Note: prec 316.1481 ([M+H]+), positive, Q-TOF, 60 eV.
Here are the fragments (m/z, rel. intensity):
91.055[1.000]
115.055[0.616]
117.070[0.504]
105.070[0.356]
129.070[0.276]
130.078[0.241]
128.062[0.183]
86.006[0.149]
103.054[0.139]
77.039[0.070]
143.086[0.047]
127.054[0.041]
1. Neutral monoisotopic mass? 315.1405
2. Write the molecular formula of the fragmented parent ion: C17H22N3OS+
3. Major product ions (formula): 130.078 C10H10+, 129.070 C10H9+, 128.062 C10H8+, 117.070 C9H9+, 115.055 C9H7+, 105.070 C8H9+, 91.055 C7H7+, 86.006 C3H4NS+
4. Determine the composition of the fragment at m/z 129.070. C10H9+
5. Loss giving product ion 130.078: C7H12N3OS
6. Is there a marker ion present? 91.055 = benzyl/tropylium, 77.039 = phenyl
7. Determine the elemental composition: C17H21N3OS
8. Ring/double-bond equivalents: 9
9. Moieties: urea, benzene ring, thiazole
10. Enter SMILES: c1(CN(C)C(=O)NC(c2ccccc2)C2CC2C)nccs1
